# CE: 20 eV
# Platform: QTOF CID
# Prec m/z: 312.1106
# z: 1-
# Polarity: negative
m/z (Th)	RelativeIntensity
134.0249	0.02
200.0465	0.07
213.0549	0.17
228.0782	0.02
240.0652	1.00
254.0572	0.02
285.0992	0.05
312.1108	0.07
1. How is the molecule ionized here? [M-H]-
2. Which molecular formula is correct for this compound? C15H15N5O3
3. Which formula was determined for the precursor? C15H14N5O3-
4. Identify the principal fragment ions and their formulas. 285.0992 C14H13N4O3-; 200.0465 C10H6N3O2-
5. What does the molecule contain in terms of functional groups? amide, nitrile, benzene ring, pyrazole
6. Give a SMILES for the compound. N(C(=O)c1ccn(CC#N)n1)c1ccc(OCC(=O)NC)cc1
